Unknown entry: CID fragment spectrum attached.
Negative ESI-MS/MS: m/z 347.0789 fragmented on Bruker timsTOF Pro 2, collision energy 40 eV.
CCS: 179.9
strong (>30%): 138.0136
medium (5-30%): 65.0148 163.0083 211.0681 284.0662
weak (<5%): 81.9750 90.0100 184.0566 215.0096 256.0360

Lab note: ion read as [M-H]-, so M = 347.0789 + 1.0073 = 348.0862 Da.
Considering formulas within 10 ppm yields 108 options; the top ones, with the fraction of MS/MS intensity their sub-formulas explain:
C10H14ClFN8O3 +0.1 ppm, 100%
C18H18ClFN2S -0.4 ppm, 100%
C11H12N10O2S -1.0 ppm, 100%
C16H14F2N4OS +1.5 ppm, 100%
C15H13FN4O5 -2.4 ppm, 99%
Although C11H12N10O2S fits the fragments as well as C16H14F2N4OS does, the formula is C16H14F2N4OS (+1.5 ppm, RDBE 11).
Breaking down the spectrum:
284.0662 C15H11FN3S-, loss of CH2FNO
163.0083 C6H3N4S-, loss of C10H10F2O
138.0136 C5H4N3S-, loss of C11H9F2NO
Result: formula C16H14F2N4OS, SMILES Cc1nsc(NC(=O)NC2(c3c(F)cccc3F)CCC2)c1C#N
